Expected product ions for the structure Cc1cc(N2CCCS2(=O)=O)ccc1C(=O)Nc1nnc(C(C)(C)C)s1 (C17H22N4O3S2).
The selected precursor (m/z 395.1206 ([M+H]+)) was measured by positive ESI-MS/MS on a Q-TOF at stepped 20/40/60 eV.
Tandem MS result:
mz[91.0547]=3[C7H7+] mz[117.0586]=2[C8H7N+] mz[118.0659]=2[C8H8N+] mz[146.0614]=22[C9H8NO+] mz[238.0548]=100[C11H12NO3S+] mz[395.1205]=11[C17H23N4O3S2+]
